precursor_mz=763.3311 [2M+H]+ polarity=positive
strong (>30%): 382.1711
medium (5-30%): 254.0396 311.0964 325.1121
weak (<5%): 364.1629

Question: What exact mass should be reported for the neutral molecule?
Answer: 381.1623
Question: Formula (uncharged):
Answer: C20H23N5OS
Question: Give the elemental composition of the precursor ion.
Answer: C40H47N10O2S2+
Question: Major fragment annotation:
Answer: 382.1711 C20H24N5OS+, 325.1121 C17H17N4OS+, 311.0964 C16H15N4OS+, 254.0396 C13H8N3OS+
Question: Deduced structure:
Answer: CC1CN(C(=O)c2csc(-c3cnn(-c4ccccc4)c3)n2)CC(C)N1C
Question: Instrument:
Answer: Bruker timsTOF Pro 2
Question: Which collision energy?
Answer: 20/40/60 eV combined
Question: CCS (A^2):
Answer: 276.7
